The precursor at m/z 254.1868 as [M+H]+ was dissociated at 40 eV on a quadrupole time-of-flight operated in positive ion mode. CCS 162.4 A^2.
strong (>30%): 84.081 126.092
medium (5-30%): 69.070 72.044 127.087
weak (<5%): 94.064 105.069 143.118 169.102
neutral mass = 253.1790
precursor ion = C13H24N3O2+
fragments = 127.087 C6H11N2O+, 126.092 C7H12NO+, 84.081 C5H10N+, 72.044 C3H6NO+, 69.070 C5H9+
diagnostic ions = 84.081 = tetrahydropyridinium (piperidine type)
formula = C13H23N3O2
rdbe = 4
groups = amide, urea, piperidine
smiles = CC(=O)N1CCC(NC(=O)NC2CCCC2)CC1
